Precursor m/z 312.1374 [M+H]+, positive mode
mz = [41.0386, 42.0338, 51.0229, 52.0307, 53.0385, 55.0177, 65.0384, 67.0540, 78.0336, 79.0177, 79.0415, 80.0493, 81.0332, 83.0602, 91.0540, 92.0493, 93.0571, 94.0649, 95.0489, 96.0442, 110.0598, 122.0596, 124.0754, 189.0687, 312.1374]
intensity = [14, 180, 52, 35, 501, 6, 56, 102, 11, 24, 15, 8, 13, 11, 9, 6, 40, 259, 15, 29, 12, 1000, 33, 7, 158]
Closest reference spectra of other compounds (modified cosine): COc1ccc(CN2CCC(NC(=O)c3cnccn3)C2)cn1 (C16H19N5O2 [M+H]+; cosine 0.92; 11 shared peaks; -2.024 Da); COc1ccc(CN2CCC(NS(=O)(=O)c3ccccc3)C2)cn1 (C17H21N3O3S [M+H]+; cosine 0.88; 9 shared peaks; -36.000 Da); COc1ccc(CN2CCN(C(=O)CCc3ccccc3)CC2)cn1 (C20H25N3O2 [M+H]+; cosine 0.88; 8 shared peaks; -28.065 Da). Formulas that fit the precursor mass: C14H21N3O3S (-0.8 ppm), C9H22ClN7OS (+2.0 ppm), C11H19F2N3O5 (+2.7 ppm); 17 CHNOPSFCl formulas within 5 ppm. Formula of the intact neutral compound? C14H21N3O3S. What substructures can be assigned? methoxy, tertiary amine, sulfonamide, pyridine, piperazine. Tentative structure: COc1ccc(CN2CCN(S(=O)(=O)C3CC3)CC2)cn1. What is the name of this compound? 1-(CYCLOPROPANESULFONYL)-4-[(6-METHOXYPYRIDIN-3-YL)METHYL]PIPERAZINE. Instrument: Orbitrap ID-X, MSn scans merged into one pseudo-MS2. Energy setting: merged NCE 15/20/30/40/60.
